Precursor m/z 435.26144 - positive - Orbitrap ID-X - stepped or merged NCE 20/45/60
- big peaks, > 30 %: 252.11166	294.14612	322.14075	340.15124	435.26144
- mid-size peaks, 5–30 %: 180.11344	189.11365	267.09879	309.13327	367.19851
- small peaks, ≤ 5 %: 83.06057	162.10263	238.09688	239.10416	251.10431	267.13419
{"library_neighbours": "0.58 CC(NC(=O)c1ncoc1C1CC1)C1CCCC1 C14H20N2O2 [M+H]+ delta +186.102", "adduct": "[M+H]+", "candidate_formulas": "C23H30N8O (-0.2 ppm), C17H37F3N4O3S (+0.7 ppm), C20H39FN4OS2 (-1.8 ppm), C18H30F4N8 (+2.8 ppm), C22H34N4O5 (+2.9 ppm); 39 CHNOPSFCl formulas within 5 ppm", "formula": "C23H30N8O", "class": "Diazinanes / Piperazines", "name": "Ribociclib", "smiles": "CN(C)C(=O)c1cc2cnc(Nc3ccc(N4CCNCC4)cn3)nc2n1C1CCCC1"}
